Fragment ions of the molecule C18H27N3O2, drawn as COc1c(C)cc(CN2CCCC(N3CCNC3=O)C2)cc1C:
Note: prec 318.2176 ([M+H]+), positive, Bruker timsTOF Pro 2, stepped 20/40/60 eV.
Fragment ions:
77.0385 (25, C6H5+), 79.0543 (35, C6H7+), 91.0543 (68, C7H7+), 103.0546 (23, C8H7+), 105.0701 (118, C8H9+), 133.0654 (37, C9H9O+), 134.0730 (70, C7H8N3+), 149.0968 (999, C10H13O+), 318.2185 (223, C18H28N3O2+)
Collision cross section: 178.1
